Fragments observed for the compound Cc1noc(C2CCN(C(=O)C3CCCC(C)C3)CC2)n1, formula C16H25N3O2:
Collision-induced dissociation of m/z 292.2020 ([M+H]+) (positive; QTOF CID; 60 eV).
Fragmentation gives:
30-100%: 82.065 [C5H8N+] 84.081 [C5H10N+] 94.065 [C6H8N+] 97.101 [C7H13+] 168.112 [C8H14N3O+] | 5-30%: 80.050 [C5H6N+] 93.058 [C6H7N+] 112.077 [C6H10NO+]
CCS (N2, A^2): 174.6
